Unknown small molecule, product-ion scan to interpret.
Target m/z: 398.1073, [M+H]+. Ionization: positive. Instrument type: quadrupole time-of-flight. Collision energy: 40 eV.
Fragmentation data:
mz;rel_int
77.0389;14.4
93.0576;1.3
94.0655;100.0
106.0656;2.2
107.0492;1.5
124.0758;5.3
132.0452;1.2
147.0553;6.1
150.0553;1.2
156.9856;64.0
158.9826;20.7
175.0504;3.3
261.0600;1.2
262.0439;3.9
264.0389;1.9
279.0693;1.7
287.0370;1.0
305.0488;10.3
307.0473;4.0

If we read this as [M+H]+, the neutral should be 398.1073 - 1.0073 = 397.1000 Da.
Accurate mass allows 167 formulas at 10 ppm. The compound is C21H17ClFN3O2 (+1.7 ppm, 14 rings plus double bonds).
Here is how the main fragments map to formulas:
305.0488 C15H11ClFN2O2+, loss of C6H7N
262.0439 C14H10ClFNO+, loss of C7H8N2O
175.0504 C9H7N2O2+, loss of C12H11ClFN
156.9856 C7H3ClFO+, loss of C14H15N3O
147.0553 C8H7N2O+, loss of C13H11ClFNO
94.0655 C6H8N+, loss of C15H10ClFN2O2
77.0389 C6H5+, loss of C15H13ClFN3O2; phenyl
Record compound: 2-chloro-4-fluoro-N-{2-methyl-5-[(phenylcarbamoyl)amino]phenyl}benzamide [C21H17ClFN3O2] c1cc(C)c(NC(=O)c2ccc(F)cc2Cl)cc1NC(=O)Nc1ccccc1
